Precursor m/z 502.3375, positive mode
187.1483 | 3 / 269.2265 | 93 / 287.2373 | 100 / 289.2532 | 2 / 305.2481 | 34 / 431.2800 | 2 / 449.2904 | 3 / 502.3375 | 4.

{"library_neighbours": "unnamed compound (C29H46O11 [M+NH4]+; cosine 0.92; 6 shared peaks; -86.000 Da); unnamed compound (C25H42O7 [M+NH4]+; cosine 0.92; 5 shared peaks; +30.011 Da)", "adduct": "[M+NH4]+", "formula": "C26H44O8", "fragments": "305.2481 C20H33O2+; 287.2373 C20H31O+; 269.2265 C20H29+", "np_class": "Terpenoids > Diterpenoids", "smiles": "C=C1C(OC2OC(CO)C(O)C(O)C2O)CC2C(C)(C)C(O)CCC2(C)C1CCC(C)=CCO", "instrument": "Orbitrap ID-X", "collision_energy": "NCE 15%"}
